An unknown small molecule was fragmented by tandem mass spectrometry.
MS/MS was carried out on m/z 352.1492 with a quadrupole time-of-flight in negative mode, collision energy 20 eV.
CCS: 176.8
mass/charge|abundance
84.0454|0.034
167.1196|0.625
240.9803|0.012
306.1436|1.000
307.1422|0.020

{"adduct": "[M+HCOO]-", "precursor_ion": "C14H21F3N3O4-", "fragments": "306.1436 C13H19F3N3O2-, 167.1196 C9H15N2O-, 84.0454 C4H6NO-", "neutral_losses": "CH2O2 (formic acid from the adduct) to 306.1436", "formula": "C13H20F3N3O2", "smiles": "O=C(NCCC(F)(F)F)N1CCCN(C(=O)C2CC2)CC1"}
